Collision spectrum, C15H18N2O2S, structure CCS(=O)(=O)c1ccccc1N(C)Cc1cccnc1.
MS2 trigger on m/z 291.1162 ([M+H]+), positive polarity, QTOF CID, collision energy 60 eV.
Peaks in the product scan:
77.039 (18), 80.050 (32), 91.055 (44), 92.050 (95), 93.058 (65), 94.065 (41), 104.050 (36), 106.065 (21), 109.011 (26), 118.065 (40), 120.081 (18), 136.022 (30), 140.050 (19), 166.066 (100), 181.077 (34), 182.084 (39)
CCS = 164.6
